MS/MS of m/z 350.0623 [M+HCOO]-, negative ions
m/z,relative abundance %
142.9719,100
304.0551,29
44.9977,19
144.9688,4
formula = C16H16ClNOS
smiles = Cc1ccc(NC(=O)CCSc2ccc(Cl)cc2)cc1
instrument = Orbitrap ID-X
collision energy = NCE 15/20/60 merged
